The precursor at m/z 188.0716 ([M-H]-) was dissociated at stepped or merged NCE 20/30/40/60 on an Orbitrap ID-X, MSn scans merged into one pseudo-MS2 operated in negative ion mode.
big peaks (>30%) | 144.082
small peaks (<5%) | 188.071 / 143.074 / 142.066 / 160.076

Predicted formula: C11H11NO2. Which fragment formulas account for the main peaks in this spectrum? 144.082 C10H10N-. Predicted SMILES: Cc1ccc2[nH]c(C(=O)O)c(C)c2c1.
